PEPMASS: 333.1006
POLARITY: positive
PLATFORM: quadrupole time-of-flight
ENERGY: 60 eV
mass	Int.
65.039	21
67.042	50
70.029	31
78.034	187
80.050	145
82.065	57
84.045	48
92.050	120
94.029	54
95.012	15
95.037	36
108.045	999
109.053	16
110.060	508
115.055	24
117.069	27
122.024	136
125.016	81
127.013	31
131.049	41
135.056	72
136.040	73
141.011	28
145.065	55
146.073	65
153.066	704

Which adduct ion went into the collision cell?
[M+H]+
Give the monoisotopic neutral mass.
332.0928
What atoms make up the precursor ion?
C17H18ClN2O3+
What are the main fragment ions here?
153.066 C7H9N2O2+; 125.016 C7H6Cl+; 122.024 C6H4NO2+; 110.060 C6H8NO+; 108.045 C6H6NO+; 92.050 C6H6N+; 80.050 C5H6N+; 78.034 C5H4N+
Fragment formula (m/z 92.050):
C6H6N+
Assign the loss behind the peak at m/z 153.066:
C10H9ClO
Characteristic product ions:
125.016 = chlorobenzyl
Neutral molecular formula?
C17H17ClN2O3
Unsaturation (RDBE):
10
Which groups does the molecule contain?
amide; benzene ring; pyridine; aryl chloride
What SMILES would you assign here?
Cn1cc(C(=O)NC2CCCOc3cc(Cl)ccc32)ccc1=O
